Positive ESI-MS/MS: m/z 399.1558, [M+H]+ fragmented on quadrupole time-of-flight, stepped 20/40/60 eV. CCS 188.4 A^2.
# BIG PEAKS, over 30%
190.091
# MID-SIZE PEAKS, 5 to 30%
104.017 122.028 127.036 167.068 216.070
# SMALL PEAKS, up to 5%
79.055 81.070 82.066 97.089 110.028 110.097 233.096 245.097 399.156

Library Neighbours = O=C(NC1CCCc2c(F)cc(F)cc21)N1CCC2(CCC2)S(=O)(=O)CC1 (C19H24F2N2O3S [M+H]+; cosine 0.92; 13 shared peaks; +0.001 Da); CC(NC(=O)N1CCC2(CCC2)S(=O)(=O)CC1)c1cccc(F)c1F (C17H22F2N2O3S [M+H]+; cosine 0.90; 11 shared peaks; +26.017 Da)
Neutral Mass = 398.1476
Formula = C19H24F2N2O3S
Fragments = 216.070 C9H14NO3S+; 190.091 C8H16NO2S+; 167.068 C10H9F2+; 127.036 C7H5F2+; 122.028 C3H8NO2S+; 104.017 C3H6NOS+
Smiles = O=C(NCC1CC1c1c(F)cccc1F)N1CCC2(CCC2)S(=O)(=O)CC1
